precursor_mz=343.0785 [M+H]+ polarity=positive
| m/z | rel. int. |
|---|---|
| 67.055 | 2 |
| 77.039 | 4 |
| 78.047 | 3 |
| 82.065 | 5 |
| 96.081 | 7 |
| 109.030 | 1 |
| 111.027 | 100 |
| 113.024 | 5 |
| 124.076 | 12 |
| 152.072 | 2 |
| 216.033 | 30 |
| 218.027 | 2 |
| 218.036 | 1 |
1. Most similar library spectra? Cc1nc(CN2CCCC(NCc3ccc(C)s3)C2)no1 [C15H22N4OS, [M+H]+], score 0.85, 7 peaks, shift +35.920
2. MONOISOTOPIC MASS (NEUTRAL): 342.0708
3. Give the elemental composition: C14H18N2O4S2
4. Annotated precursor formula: C14H19N2O4S2+
5. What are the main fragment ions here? 216.033 C8H10NO4S+, 111.027 C6H7S+, 96.081 C6H10N+, 82.065 C5H8N+
6. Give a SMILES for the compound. Cc1ccc(CNC(=O)c2cc(S(=O)(=O)N(C)C)oc2C)s1
7. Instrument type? Bruker timsTOF Pro 2
8. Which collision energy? 40 eV
9. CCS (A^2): 183.5
